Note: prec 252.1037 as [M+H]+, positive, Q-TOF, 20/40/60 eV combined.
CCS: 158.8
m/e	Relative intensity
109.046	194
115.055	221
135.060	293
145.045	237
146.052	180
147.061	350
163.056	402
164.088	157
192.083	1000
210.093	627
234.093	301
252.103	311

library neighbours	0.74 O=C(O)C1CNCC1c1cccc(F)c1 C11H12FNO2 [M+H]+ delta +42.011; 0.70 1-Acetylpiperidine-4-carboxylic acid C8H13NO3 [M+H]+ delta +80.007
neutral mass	251.0958
formula	C13H14FNO3
diagnostic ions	109.046 = fluorobenzyl
smiles	C(=O)(O)C1CN(C(C)=O)CC1c1cccc(F)c1
